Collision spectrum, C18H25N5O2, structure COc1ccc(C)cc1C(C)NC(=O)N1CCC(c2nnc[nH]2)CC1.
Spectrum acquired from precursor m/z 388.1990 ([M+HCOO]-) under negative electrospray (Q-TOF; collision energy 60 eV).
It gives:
81.035(0.08) [C5H5O-]|94.040(0.08) [C4H4N3-]|149.082(0.03)|149.085(0.09)|151.099(1.00) [C7H11N4-]
Ion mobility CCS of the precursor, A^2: 192.4
